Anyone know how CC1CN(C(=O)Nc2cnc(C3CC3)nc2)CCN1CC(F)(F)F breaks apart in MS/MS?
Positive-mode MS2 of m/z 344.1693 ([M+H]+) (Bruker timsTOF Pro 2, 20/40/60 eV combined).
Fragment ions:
106.0419:3 107.0612:3 134.0356:14[C6H4N3O+] 162.0669:100[C8H8N3O+] 183.1111:20[C7H14F3N2+] 344.1703:3[C15H21F3N5O+]
Collision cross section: 185.9
